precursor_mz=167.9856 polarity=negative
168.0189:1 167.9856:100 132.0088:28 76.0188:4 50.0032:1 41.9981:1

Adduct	[M-H]-
Neutral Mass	168.9931
Formula	C7H4ClNO2
Fragments	132.0088 C7H2NO2-
Rdbe	6
Smiles	O=c1[nH]c2cc(Cl)ccc2o1
Name	chlorzoxazone
Instrument	Orbitrap ID-X
Collision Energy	stepped or merged NCE 20/45/60
